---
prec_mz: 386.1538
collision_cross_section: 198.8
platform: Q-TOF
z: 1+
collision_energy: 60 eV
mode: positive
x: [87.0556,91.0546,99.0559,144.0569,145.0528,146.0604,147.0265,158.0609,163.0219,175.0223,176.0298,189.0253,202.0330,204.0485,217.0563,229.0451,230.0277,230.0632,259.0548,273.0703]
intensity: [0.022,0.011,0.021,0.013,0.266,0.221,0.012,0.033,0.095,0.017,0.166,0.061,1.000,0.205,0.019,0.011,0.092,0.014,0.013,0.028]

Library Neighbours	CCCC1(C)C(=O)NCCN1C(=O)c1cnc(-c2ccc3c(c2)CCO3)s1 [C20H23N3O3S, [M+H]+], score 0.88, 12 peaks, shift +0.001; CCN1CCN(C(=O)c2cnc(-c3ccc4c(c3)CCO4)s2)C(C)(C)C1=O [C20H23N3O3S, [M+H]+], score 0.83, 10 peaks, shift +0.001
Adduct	[M+H]+
Neutral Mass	385.1460
Candidate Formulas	C20H23N3O3S (+1.3 ppm), C20H23F4NS (-5.7 ppm), C19H26Cl2FN3 (-5.9 ppm), C13H28N3O6PS (+7.5 ppm); 103 CHNOPSFCl formulas within 10 ppm
Formula	C20H23N3O3S
Fragments	230.0277 C12H8NO2S+, 204.0485 C11H10NOS+, 202.0330 C11H8NOS+, 189.0253 C10H7NOS+, 176.0298 C8H6N3S+
Rdbe	11
Smiles	CC(C)CC1C(=O)NCCN1C(=O)c1cnc(-c2ccc3c(c2)CCO3)s1
